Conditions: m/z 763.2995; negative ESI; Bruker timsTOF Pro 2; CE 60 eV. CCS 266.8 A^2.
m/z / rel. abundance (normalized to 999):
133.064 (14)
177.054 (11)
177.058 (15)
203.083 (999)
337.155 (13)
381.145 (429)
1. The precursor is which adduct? [2M-H]-
2. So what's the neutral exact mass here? 382.1529
3. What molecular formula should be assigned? C21H22N2O5
4. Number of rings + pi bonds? 12
5. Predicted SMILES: CC(=O)N1CCc2cc(C(=O)NC(CC(=O)O)c3ccc(OC)cc3)ccc21
